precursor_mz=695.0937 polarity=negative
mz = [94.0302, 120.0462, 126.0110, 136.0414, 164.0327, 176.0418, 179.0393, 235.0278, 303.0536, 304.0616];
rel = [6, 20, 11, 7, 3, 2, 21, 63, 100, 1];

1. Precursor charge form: [2M-H]-
2. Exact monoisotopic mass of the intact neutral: 348.0513
3. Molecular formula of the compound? C16H13ClN2O5
4. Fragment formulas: 303.0536 C15H12ClN2O3-, 235.0278 C11H8ClN2O2-, 136.0414 C7H6NO2-, 126.0110 C6H5ClN-, 120.0462 C7H6NO-
5. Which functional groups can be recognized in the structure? carboxylic acid, amide, lactam, benzene ring, furan, aryl chloride
6. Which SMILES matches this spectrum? O=C(O)c1ccc(C(=O)NC2CCN(c3ccccc3Cl)C2=O)o1
7. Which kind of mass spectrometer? Bruker timsTOF Pro 2
8. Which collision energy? 60 eV
9. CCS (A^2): 254.5
